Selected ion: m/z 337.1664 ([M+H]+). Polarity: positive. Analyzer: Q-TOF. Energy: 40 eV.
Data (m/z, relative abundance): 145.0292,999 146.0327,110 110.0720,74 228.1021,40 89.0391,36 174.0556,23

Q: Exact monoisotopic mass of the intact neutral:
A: 336.1586
Q: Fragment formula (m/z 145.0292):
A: C9H5O2+
Q: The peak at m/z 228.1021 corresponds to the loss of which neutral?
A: C5H7N3
Q: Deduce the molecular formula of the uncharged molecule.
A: C19H20N4O2
Q: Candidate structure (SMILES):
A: c1ccc(N(C)C2CCN(C(=O)c3cc4ccccc4o3)CC2)nn1
